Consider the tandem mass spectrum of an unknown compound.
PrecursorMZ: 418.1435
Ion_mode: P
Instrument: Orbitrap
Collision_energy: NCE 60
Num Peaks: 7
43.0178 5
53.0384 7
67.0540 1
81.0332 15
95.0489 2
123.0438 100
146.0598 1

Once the [M+H]+ adduct is accounted for, M = 418.1435 - 1.0073 = 417.1362 Da.
Formula: C20H23N3O5S, +0.9 ppm, RDBE 11 (one of 78 candidates at 5 ppm).
Going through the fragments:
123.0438 C7H7O2+, loss of C13H17N3O3S
81.0332 C5H5O+, loss of C15H19N3O4S
53.0384 C4H5+, loss of C16H19N3O5S
43.0178 C2H3O+, loss of C18H21N3O4S
Structural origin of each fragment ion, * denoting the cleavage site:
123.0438 *C(=O)c1cc(C)oc1C
The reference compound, O=C1NCCc2ccc(S(=O)(=O)N3CCN(C(=O)c4cc(C)oc4C)CC3)cc21, has the formula C20H23N3O5S.
